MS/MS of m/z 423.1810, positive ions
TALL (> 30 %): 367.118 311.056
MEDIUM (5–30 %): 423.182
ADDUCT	[M+H]+
CANDIDATE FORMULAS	C25H26O6 (+1.9 ppm), C14H33F2N4O2PS2 (-3.2 ppm), C13H26F4N6O3S (+3.3 ppm), C18H35Cl2F2O2P (+4.1 ppm), C18H29ClF2N4OS (+4.4 ppm); 84 CHNOPSFCl formulas within 5 ppm
FORMULA	C25H26O6
NEUTRAL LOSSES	C4H8 (butene) to 367.118
CLASS	Isoflavans
NP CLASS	Shikimates and Phenylpropanoids > Isoflavonoids
NAME	6,8-Diprenylorobol
SMILES	CC(C)=CCc1c(O)c(CC=C(C)C)c2occ(-c3ccc(O)c(O)c3)c(=O)c2c1O
MAIN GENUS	Millettia
INSTRUMENT	Orbitrap ID-X
COLLISION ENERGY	20% (normalized)
